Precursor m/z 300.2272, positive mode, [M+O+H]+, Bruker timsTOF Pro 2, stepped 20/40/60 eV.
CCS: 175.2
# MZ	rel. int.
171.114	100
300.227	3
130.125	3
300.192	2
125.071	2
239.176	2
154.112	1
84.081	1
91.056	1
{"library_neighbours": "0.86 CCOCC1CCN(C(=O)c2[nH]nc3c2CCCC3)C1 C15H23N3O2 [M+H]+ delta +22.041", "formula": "C15H29N3O2", "smiles": "N(C)(C)C1CCC(NC(=O)N2CCOC(C)(CC)C2)C1"}
